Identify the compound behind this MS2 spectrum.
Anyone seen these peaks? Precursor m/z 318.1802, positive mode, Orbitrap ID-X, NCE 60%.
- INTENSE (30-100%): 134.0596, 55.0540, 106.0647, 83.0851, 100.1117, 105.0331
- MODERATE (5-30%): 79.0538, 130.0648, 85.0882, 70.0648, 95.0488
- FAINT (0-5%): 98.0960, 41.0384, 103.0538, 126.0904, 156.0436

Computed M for [M+H]+: 318.1802 - 1.0073 = 317.1729
For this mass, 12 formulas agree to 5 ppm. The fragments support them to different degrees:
C11H24N7O2P 0.0 ppm, 97%
C12H24ClN7O -0.5 ppm, 68%
C10H20FN9O2 +1.7 ppm, 97%
C17H23N3O3 -3.2 ppm, 100%
C15H22F3N3O +4.5 ppm, 97%
Fragment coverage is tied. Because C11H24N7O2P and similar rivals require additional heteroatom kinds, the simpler C17H23N3O3 is chosen (-3.2 ppm; RDBE 8).
Key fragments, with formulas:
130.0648 C9H8N+, loss of C8H16N2O3
106.0647 C7H8N+, loss of C10H16N2O3
100.1117 C6H14N+, loss of C11H10N2O3
85.0882 C5H11N+, loss of C12H13N2O3
83.0851 C6H11+, loss of C11H13N3O3
79.0538 C6H7+, loss of C11H17N3O3
55.0540 C4H7+, loss of C13H17N3O3
Output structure Cc1noc(-c2ccccc2)c1NC(=O)NC(C)(C)C(C)(C)O, formula C17H23N3O3.
